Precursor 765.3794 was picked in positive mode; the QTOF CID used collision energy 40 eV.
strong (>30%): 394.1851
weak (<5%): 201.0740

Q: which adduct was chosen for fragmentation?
[2M+Na]+
Proposed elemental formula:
C19H25N5O3
Ion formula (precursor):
C38H50N10NaO6+
Annotated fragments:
394.1851 C19H25N5NaO3+
